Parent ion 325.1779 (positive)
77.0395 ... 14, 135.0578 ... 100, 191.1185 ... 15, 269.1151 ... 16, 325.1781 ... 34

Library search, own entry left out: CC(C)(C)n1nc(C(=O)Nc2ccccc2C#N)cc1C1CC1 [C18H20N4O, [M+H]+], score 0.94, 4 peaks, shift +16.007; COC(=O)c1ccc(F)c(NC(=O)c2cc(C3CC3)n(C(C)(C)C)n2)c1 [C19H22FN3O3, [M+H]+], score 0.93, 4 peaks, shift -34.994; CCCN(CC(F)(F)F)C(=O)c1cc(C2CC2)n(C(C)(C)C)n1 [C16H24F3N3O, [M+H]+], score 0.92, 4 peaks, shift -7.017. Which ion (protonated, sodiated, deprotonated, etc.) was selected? [M+H]+. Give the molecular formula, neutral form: C17H20N6O. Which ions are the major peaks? 269.1151 C13H13N6O+, 191.1185 C11H15N2O+. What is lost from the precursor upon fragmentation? C4H8 (butene) to 269.1151. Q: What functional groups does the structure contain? amide; pyrazole; pyrimidine. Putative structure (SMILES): CC(C)(C)n1nc(C(=O)Nc2ccnc3ccnn23)cc1C1CC1. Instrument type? Bruker timsTOF Pro 2. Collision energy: stepped 20/40/60 eV. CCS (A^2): 182.2.
